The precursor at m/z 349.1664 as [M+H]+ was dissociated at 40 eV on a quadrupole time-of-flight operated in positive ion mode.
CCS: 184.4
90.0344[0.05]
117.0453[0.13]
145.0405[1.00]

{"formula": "C20H20N4O2", "smiles": "c1(CN2CCC(N(C)C(=O)c3cccc4cn[nH]c34)C2=O)ccccc1", "name": "N-(1-benzyl-2-oxopyrrolidin-3-yl)-N-methyl-1H-indazole-7-carboxamide"}
